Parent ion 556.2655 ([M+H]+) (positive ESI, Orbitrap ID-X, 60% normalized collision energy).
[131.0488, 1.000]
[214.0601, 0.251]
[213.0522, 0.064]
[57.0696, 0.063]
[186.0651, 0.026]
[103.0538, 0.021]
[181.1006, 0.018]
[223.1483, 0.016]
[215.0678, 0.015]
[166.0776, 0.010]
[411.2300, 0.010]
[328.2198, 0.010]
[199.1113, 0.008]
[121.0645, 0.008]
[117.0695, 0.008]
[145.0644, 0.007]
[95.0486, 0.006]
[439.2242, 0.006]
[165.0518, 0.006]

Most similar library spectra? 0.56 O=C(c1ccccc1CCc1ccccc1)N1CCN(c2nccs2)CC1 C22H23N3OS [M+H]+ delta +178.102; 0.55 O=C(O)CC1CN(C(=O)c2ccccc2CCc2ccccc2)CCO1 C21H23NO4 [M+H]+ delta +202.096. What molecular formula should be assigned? C32H36F3NO4. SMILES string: Cc1cc(OC(CCC(F)(F)F)c2ccc(C(=O)NCCC(=O)O)cc2)cc(C)c1-c1ccc(C(C)(C)C)cc1. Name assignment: Adomeglivant.
